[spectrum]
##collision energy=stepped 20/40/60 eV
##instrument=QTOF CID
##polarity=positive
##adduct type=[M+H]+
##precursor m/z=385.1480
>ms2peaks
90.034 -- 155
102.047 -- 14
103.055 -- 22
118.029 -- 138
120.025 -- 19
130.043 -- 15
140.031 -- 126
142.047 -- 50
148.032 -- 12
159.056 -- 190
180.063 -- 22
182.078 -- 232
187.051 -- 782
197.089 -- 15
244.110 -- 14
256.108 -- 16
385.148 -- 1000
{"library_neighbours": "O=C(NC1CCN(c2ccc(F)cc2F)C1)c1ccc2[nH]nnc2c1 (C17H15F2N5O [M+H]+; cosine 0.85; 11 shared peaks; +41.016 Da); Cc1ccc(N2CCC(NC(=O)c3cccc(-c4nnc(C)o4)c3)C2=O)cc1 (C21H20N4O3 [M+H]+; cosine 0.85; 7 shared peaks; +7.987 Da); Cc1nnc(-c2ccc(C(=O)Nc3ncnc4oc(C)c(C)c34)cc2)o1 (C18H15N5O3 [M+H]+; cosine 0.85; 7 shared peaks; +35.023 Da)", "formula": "C20H18F2N4O2", "smiles": "C1CC(NC(=O)c2cccc(-c3nnc(C)o3)c2)CN1c1c(F)cccc1F"}
